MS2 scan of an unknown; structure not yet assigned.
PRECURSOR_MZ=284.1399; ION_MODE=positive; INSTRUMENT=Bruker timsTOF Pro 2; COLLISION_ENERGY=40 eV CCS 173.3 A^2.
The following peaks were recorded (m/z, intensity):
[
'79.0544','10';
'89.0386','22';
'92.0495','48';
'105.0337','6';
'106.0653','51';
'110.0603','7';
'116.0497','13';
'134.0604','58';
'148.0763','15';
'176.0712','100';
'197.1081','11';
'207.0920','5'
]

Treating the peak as [M+H]+ leaves a neutral of 284.1399 - 1.0073 = 283.1326 Da.
Neutral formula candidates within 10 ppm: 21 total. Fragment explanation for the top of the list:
C16H17N3O2 +1.9 ppm, 100%
C13H18FN3O3 -2.1 ppm, 97%
C14H22NO3P -3.9 ppm, 95%
Most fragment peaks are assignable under C16H17N3O2, so it is kept (+1.9 ppm, RDBE 10).
Product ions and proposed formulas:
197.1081 C13H13N2+, loss of C3H5NO2
176.0712 C10H10NO2+, loss of C6H8N2
148.0763 C9H10NO+, loss of C7H8N2O
134.0604 C8H8NO+, loss of C8H10N2O
116.0497 C8H6N+, loss of C8H12N2O2
106.0653 C7H8N+, loss of C9H10N2O2
92.0495 C6H6N+, loss of C10H12N2O2
89.0386 C7H5+, loss of C9H13N3O2
79.0544 C6H7+, loss of C10H11N3O2
Solution: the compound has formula C16H17N3O2 and SMILES CC(=O)NCc1ccc(C(=O)Nc2ccc(C)cn2)cc1.
